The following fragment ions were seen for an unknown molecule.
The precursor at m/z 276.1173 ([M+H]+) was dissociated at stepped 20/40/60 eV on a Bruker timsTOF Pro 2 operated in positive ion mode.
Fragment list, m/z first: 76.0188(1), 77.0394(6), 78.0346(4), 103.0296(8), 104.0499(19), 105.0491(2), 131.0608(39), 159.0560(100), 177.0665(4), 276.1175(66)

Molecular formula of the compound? C14H17N3OS. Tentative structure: c1c(C(=O)N2CCCSCC2)nc2cccc(C)n12. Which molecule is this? 4-{5-methylimidazo[1,2-a]pyridine-2-carbonyl}-1,4-thiazepane.
